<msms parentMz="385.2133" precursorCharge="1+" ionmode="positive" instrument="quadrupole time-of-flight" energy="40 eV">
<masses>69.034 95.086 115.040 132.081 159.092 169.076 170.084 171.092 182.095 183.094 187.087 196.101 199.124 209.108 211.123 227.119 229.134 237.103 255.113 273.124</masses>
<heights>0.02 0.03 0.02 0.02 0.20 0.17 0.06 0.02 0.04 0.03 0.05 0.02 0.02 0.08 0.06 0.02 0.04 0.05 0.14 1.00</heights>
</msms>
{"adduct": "[M+H]+", "formula": "C22H28N2O4", "name": "rac-1-(oxolan-3-yl)propan-2-yl (2R,3R)-2-[1-(2-methylphenyl)-1H-pyrazol-5-yl]oxolane-3-carboxylate", "smiles": "c1cccc(-n2nccc2C2OCCC2C(=O)OC(C)CC2CCOC2)c1C"}
